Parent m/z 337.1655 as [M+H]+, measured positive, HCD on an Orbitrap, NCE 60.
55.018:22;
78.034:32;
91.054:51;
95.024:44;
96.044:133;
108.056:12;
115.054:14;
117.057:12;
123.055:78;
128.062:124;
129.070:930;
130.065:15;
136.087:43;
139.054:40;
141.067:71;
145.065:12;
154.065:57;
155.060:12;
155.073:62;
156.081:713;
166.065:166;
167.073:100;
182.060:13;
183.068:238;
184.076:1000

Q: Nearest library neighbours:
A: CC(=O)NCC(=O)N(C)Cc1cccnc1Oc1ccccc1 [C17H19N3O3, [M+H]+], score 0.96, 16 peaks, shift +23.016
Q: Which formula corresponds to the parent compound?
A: C19H20N4O2
Q: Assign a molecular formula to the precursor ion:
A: C19H21N4O2+
Q: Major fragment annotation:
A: 184.076 C12H10NO+; 183.068 C12H9NO+; 167.073 C12H9N+; 166.065 C12H8N+; 156.081 C11H10N+; 155.073 C11H9N+; 123.055 C6H7N2O+; 96.044 C5H6NO+
Q: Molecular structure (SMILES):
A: CCn1ccc(C(=O)N(C)Cc2cccnc2Oc2ccccc2)n1
Q: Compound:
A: 1-ETHYL-N-METHYL-N-[(2-PHENOXYPYRIDIN-3-YL)METHYL]-1H-PYRAZOLE-3-CARBOXAMIDE
